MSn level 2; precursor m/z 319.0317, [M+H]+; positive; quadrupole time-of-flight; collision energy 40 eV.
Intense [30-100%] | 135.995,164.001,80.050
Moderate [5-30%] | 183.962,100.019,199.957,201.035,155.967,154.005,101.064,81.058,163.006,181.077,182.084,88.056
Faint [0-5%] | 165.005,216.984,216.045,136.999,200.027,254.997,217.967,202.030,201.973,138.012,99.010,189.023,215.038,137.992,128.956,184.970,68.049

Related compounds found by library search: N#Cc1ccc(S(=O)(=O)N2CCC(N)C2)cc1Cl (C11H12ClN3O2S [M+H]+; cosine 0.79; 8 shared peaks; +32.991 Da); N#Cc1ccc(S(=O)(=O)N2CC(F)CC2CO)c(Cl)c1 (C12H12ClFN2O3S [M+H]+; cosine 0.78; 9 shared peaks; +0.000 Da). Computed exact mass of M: 318.0241. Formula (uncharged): C12H12ClFN2O3S. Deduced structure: N#Cc1c(Cl)cccc1S(=O)(=O)N1CC(F)CC1CO.
